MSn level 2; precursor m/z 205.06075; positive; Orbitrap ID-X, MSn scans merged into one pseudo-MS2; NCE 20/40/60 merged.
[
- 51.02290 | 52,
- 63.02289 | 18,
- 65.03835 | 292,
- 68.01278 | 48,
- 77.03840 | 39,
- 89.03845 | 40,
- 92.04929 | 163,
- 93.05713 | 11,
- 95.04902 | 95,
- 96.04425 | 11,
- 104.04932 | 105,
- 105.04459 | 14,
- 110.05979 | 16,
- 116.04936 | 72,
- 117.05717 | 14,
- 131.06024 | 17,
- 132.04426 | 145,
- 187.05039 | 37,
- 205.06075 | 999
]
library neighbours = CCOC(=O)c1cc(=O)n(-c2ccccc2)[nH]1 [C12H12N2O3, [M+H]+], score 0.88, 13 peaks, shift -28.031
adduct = [M+H]+
neutral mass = 204.0535
formula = C10H8N2O3
fragments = 187.05039 C10H7N2O2+; 77.03840 C6H5+; 68.01278 C3H2NO+
smiles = O=C(O)c1cc(=O)n(-c2ccccc2)[nH]1
